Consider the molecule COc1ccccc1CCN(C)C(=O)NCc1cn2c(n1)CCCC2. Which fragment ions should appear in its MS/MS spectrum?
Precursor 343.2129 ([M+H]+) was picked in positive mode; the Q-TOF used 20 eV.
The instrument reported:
135.093 (int. 18) (C8H11N2+); 166.123 (int. 23) (C10H16NO+); 178.098 (int. 100) (C9H12N3O+); 343.213 (int. 21) (C19H27N4O2+)
CCS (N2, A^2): 181.5
